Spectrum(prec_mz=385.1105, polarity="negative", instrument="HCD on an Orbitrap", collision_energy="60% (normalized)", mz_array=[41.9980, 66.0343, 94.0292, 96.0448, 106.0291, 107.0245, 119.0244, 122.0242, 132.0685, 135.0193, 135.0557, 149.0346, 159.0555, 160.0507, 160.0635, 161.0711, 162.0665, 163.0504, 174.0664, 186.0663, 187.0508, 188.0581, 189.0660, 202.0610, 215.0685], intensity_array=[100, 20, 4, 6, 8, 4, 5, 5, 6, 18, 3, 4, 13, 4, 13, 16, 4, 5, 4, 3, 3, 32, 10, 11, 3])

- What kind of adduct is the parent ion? [M-H]-
- Formula: C19H16F2N4O3
- Tentative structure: O=C(Cn1cc(-c2nc(C3CC3)no2)ccc1=O)NCc1ccc(F)cc1F
